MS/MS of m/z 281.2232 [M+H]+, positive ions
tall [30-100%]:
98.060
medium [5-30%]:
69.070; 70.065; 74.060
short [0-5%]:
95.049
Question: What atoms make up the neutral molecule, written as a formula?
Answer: C16H28N2O2
Question: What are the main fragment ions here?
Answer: 98.060 C5H8NO+; 74.060 C3H8NO+; 70.065 C4H8N+; 69.070 C5H9+
Question: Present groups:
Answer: amide, lactam
Question: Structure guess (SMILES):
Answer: CN(C(=O)CC1CCCC(=O)N1)C1CCC(C)(C)CC1
Question: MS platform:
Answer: Bruker timsTOF Pro 2
Question: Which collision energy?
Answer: 60 eV
Question: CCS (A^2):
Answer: 177.2
